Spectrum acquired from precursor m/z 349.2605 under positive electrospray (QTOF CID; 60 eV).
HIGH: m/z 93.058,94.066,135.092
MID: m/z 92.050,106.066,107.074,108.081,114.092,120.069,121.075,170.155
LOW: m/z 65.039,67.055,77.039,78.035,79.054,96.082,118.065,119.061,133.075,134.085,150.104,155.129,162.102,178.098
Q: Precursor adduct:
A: [M+H]+
Q: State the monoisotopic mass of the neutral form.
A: 348.2525
Q: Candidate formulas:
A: C19H32N4O2 (+2.0 ppm), C18H37ClN2O2 (-3.3 ppm), C19H40OS2 (+3.3 ppm); 15 CHNOPSFCl formulas within 10 ppm
Q: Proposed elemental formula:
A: C19H32N4O2
Q: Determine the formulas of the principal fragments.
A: 135.092 C8H11N2+; 107.074 C7H9N+; 106.066 C7H8N+; 94.066 C6H8N+; 93.058 C6H7N+
Q: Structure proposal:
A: c1cc(CNC(=O)C(C(C)C)N2CC(C)OC(C)C2)cnc1N(C)C
